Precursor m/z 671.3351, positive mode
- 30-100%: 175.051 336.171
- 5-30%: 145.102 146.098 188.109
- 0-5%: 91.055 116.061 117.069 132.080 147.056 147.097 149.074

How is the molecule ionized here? [2M+H]+. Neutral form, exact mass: 335.1634. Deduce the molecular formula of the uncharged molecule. C20H21N3O2. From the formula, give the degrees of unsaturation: 12. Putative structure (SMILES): c12cc(C(=O)N3CCc4ccccc4C(C)C3)ccc1n(C)c(=O)[nH]2. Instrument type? Bruker timsTOF Pro 2. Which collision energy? 60 eV. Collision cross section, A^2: 250.3.
